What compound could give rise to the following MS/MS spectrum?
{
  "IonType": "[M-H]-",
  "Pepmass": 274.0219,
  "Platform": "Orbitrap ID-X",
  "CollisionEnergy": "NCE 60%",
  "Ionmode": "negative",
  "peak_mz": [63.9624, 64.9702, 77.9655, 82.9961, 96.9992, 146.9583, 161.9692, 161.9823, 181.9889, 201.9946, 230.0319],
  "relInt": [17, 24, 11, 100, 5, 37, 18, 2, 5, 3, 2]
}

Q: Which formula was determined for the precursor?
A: C10H12NO4S2-
Q: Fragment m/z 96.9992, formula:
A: C4H3NS-
Q: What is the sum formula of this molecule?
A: C10H13NO4S2
Q: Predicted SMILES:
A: O=C(O)C1CCCN(S(=O)(=O)c2cccs2)C1
